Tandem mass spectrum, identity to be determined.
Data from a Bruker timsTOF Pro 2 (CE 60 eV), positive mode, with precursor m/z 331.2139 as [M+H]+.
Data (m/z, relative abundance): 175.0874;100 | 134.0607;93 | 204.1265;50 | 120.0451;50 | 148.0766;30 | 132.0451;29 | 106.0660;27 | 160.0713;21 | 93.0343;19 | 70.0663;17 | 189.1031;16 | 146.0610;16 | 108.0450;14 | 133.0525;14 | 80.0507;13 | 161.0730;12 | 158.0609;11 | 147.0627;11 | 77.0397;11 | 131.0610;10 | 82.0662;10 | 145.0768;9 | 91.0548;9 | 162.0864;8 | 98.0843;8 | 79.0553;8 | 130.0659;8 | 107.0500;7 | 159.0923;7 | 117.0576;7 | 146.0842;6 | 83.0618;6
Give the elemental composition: C18H26N4O2
Propose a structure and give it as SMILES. CCOc1ccccc1N1CCN(Cc2noc(C(C)C)n2)CC1
